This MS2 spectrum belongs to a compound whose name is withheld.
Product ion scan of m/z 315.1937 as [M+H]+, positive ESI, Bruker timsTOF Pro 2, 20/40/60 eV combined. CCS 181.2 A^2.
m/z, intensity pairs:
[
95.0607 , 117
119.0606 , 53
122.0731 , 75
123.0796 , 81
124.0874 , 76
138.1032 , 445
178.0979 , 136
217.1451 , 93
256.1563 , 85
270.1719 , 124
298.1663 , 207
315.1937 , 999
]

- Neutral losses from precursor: H3N (ammonia) to 298.1663, CH3NO (formamide (or NH3 + CO)) to 270.1719
- What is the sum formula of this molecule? C16H22N6O
- What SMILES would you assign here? CC(C)c1nccc(NC2CCC(=O)NC2c2cnn(C)c2)n1
- Name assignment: (5R,6S)-6-(1-methyl-1H-pyrazol-4-yl)-5-{[2-(propan-2-yl)pyrimidin-4-yl]amino}piperidin-2-one
